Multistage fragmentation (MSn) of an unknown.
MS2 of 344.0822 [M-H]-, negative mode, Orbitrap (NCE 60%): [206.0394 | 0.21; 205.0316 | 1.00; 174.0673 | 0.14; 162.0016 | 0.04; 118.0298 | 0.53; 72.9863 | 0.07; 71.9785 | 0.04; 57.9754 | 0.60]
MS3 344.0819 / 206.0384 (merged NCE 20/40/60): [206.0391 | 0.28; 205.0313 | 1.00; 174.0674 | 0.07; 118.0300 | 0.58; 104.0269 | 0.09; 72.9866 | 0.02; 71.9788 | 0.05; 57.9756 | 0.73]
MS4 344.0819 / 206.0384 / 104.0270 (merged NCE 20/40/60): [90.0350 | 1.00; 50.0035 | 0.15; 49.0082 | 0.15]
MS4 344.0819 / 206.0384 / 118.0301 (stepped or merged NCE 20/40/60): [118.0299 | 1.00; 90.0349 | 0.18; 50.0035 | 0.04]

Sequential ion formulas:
C15H14N5O3S-, minus C6H6N2O2 gives C9H8N3OS-
Composition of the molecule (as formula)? C15H15N5O3S. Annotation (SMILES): Cc1cc(NC(=O)CSc2nnc(-c3ccc(O)cc3)n2C)no1.
